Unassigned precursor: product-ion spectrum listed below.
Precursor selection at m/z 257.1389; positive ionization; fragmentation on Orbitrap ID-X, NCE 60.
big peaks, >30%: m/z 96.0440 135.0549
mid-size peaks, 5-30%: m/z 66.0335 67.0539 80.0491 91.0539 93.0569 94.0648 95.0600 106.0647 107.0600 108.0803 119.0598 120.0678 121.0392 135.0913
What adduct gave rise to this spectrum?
[M+H]+
Monoisotopic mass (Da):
256.1324
Ion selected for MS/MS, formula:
C14H17N4O+
Top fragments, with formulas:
135.0549 C7H7N2O+; 121.0392 C6H5N2O+; 107.0600 C6H7N2+; 93.0569 C6H7N+; 80.0491 C5H6N+
Looking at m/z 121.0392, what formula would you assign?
C6H5N2O+
Product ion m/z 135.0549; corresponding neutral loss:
C7H10N2
What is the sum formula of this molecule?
C14H16N4O
Total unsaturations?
9
Detected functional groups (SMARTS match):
amide, pyridine, pyrazole
SMILES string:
Cn1ncc(C2CCC2)c1C(=O)Nc1ccncc1
